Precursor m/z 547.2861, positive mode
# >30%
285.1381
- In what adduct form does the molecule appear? [2M+Na]+
- MolecularFormula: C15H19FN2O
- Instrument: Bruker timsTOF Pro 2
- Which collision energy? 20 eV
- Collision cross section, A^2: 238.8
